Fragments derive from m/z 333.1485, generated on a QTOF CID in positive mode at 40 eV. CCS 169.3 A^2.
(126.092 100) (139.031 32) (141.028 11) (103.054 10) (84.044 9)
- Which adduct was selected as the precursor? [M+H]+
- Possible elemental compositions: C14H21F5O3 (+0.4 ppm), C14H24N2O5S (+1.9 ppm), C17H21ClN4O (+2.5 ppm), C15H25FN2OS2 (+6.0 ppm); 58 CHNOPSFCl formulas within 10 ppm
- Elemental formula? C17H21ClN4O
- Best-matching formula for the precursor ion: C17H22ClN4O+
- Interpreted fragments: 139.031 C8H8Cl+, 126.092 C7H12NO+, 103.054 C8H7+, 84.044 C4H6NO+
- Elucidated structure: CC(c1ccc(Cl)cc1)N(C(=O)CCCn1cncn1)C1CC1
- Which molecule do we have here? N-[1-(4-chlorophenyl)ethyl]-N-cyclopropyl-4-(1H-1,2,4-triazol-1-yl)butanamide
